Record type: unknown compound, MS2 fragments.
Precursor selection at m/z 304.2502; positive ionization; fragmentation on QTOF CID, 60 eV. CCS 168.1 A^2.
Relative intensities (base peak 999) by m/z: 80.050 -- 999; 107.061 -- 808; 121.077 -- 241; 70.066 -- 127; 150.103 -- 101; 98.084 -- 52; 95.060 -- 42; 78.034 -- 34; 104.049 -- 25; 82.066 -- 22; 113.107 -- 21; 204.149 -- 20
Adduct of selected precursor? [M+H]+. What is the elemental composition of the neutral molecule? C17H29N5. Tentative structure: Nc1cc(CN2CCCC(CN3CCN(C)CC3)C2)ccn1.
